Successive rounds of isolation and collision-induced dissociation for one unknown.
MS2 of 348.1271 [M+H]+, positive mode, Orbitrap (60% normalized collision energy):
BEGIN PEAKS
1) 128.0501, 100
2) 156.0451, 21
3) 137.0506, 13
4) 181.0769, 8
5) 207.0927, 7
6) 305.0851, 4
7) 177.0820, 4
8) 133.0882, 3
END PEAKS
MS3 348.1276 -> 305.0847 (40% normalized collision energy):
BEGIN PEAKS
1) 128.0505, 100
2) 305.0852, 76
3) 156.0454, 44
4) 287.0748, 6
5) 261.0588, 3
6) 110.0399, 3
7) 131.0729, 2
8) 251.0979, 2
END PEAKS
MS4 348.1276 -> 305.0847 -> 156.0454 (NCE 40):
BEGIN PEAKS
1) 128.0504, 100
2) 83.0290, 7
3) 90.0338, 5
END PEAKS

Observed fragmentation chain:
C18H20ClFN3O+ -(C2H5N)-> C16H15ClFN2O+ -(C6H9ClFN)-> C10H6NO+
formula	C18H19ClFN3O
smiles	Cc1cc(C(=O)N2CCN(c3cc(Cl)ccc3C)CC2)ncc1F
